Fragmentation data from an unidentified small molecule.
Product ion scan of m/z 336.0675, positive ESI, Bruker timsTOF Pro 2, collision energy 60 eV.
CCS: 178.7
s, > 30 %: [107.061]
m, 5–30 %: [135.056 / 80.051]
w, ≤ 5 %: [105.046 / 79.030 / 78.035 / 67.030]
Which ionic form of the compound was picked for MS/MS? [M+H]+. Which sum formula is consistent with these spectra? C16H15Cl2N3O. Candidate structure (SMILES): O=C(CCc1ncccn1)N1CCc2c(Cl)cc(Cl)cc2C1. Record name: 1-(5,7-dichloro-1,2,3,4-tetrahydroisoquinolin-2-yl)-3-(pyrimidin-2-yl)propan-1-one.
